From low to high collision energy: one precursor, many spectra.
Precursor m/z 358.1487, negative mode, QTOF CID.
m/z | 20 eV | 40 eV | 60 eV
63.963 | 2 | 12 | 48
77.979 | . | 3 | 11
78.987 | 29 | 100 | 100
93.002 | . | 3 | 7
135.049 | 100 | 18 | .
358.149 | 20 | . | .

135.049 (C5H11O2S-) rules the low-energy spectrum, and 78.987 (CH3O2S-) rules the high-energy one.
1. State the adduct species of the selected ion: [M-H]-
2. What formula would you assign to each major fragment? 135.049 C5H11O2S-; 78.987 CH3O2S-; 77.979 CH2O2S-; 63.963 O2S-
3. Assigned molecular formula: C20H25NO3S
4. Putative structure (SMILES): CC(C)CS(=O)(=O)CC(=O)NC(C)(c1ccccc1)c1ccccc1
